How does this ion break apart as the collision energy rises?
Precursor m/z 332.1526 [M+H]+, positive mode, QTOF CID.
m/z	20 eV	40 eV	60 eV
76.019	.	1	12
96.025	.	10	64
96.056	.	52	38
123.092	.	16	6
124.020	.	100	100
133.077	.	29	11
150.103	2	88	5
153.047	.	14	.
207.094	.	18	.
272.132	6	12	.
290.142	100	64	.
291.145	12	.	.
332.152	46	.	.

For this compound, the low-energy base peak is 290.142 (C14H17FN5O+) and the high-energy base peak is 124.020 (C6H3FNO+).
FRAGMENTS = 290.142 C14H17FN5O+, 272.132 C14H15FN5+, 207.094 C11H12FN2O+, 153.047 C7H6FN2O+, 124.020 C6H3FNO+, 96.025 C5H3FN+
FORMULA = C16H18FN5O2
SMILES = CC(=O)Nc1c[nH]nc1C1CCCN(C(=O)c2ccncc2F)C1
